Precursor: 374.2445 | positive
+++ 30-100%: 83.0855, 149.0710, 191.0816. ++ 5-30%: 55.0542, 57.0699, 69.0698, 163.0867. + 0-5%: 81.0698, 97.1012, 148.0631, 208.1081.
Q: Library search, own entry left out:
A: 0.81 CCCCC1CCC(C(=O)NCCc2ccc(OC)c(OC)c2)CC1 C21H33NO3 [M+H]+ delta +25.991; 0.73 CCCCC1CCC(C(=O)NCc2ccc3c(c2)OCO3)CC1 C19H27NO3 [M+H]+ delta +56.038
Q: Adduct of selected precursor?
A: [M+H]+
Q: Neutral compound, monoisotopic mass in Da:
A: 373.2365
Q: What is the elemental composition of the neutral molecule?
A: C21H31N3O3
Q: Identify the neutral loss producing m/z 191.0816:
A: C11H21NO
Q: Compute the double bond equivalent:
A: 8
Q: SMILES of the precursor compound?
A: COc1ccc2c(c1)n(CCN)c(=O)n2C(=O)C1CC(C)CCC1C(C)C
Q: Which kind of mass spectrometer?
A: Orbitrap ID-X
Q: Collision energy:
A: 60% (normalized)
